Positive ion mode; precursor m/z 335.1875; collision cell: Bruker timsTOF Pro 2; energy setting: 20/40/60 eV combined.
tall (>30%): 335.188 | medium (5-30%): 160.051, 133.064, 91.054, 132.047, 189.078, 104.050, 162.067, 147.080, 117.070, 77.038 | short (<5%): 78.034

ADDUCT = [M+H]+
NEUTRAL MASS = 334.1794
FORMULA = C20H22N4O
SMILES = Cn1nnc2ccc(C(=O)N3CCCC(Cc4ccccc4)C3)cc21
